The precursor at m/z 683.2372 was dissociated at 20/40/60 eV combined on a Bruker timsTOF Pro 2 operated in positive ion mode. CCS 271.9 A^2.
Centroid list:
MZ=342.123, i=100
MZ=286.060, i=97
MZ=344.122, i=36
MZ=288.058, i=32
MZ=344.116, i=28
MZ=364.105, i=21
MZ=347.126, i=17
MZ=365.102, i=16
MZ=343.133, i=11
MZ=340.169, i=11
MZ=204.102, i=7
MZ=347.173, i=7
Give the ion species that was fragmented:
[2M+H]+
Monoisotopic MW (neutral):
341.1142
Candidate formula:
C15H20ClN3O4
Fragment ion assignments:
286.060 C11H13ClN3O4+
Identify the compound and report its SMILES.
CC(C)(C)OC(=O)C12COCC1CN(c1cn[nH]c(=O)c1Cl)C2
